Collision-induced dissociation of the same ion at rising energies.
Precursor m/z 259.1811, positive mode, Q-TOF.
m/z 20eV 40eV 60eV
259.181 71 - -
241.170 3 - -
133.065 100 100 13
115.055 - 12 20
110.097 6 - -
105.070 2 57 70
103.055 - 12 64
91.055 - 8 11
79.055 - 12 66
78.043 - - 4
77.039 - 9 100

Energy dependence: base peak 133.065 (C9H9O+) at low CE -> 77.039 (C6H5+) at high CE.
{"adduct": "[M+H]+", "formula": "C16H22N2O", "smiles": "CCc1ccccc1C(=O)N1CC2CCC(N)C2C1"}
